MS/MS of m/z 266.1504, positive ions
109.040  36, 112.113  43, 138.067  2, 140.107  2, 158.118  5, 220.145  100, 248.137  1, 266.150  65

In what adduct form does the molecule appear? [M+H]+
Calc. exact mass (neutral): 265.1426
Molecular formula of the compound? C13H19N3O3
Predicted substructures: carboxylic acid, amide, pyrrolidine, pyrazole
2D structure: Cc1cc(C(=O)N2CCC(C(=O)O)(C(C)C)C2)n[nH]1
Which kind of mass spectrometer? Bruker timsTOF Pro 2
Collision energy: 20 eV
CCS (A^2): 159.9
